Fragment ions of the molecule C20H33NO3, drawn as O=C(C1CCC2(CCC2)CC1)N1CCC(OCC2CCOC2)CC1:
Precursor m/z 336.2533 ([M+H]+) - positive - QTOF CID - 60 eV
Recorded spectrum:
m/z | intensità
65.0385 | 30
67.0545 | 180
77.0389 | 47
79.0546 | 316
81.0702 | 1000
84.0811 | 294
95.0861 | 42
123.1179 | 31
Collision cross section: 185.8
